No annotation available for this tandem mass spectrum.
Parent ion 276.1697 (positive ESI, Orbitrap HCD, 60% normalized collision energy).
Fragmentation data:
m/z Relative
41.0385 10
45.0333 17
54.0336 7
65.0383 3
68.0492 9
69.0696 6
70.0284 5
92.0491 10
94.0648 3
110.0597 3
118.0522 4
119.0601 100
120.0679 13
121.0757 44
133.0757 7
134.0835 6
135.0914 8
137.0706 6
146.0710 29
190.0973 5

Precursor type [M+H]+; M(neutral) = 276.1697 - 1.0073 = 275.1624 Da.
Neutral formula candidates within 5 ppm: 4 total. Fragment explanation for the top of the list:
C10H22ClN7 -0.4 ppm, 14%
C10H21F4N3O +1.3 ppm, 6%
C8H18FN9O +2.1 ppm, 52%
C15H21N3O2 -3.5 ppm, 100%
Highest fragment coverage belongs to C15H21N3O2, which deviates by -3.5 ppm and has RDBE 7.
Annotated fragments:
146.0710 C8H8N3+, loss of C7H14O2
121.0757 C7H9N2+, loss of C8H13NO2
120.0679 C7H8N2+, loss of C8H14NO2
119.0601 C7H7N2+, loss of C8H15NO2
92.0491 C6H6N+, loss of C9H16N2O2
45.0333 C2H5O+, loss of C13H17N3O
41.0385 C3H5+, loss of C12H17N3O2
Cleaved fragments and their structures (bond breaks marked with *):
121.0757 *c1ccnc(C2CC2)n1
120.0679 *c1ccnc(C2CC2)n1
119.0601 *c1ccnc(C2CC2)n1
Formula C15H21N3O2 - structure CCC1(C)COCCN1C(=O)c1ccnc(C2CC2)n1.
